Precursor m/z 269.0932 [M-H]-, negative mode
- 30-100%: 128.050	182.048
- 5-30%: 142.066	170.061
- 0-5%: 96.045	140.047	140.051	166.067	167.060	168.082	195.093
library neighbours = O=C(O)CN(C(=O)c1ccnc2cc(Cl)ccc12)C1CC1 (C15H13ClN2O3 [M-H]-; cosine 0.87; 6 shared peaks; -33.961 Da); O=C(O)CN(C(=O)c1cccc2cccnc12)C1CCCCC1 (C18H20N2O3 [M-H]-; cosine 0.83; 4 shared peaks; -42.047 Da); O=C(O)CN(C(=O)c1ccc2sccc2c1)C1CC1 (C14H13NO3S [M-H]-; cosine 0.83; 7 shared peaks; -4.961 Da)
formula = C15H14N2O3
fragments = 182.048 C11H6N2O-, 170.061 C11H8NO-, 128.050 C9H6N-
groups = carboxylic acid; amide; benzene ring; pyridine
smiles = C=CCN(CC(=O)O)C(=O)c1ccc2ncccc2c1
name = 2-[N-(prop-2-en-1-yl)-1-(quinolin-6-yl)formamido]acetic acid
instrument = Bruker timsTOF Pro 2
collision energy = 40 eV
ccs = 241.4
